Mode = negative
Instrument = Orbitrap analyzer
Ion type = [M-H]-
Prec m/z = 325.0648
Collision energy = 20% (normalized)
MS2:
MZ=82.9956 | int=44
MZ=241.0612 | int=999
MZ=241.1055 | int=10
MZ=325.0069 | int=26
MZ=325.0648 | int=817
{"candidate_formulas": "C17H14N2O3S (-1.3 ppm), C10H8F6N6 (+1.9 ppm), C10H19F4O3PS (-2.4 ppm), C25H10O (-3.3 ppm), C12H17F3N2OS2 (-4.2 ppm); 44 CHNOPSFCl formulas within 5 ppm", "formula": "C17H14N2O3S", "fragments": "241.0612 C13H9N2O3-; 82.9956 C4H3S-", "smiles": "O=C(Nc1cccc(C(=O)NCc2ccco2)c1)c1cccs1"}
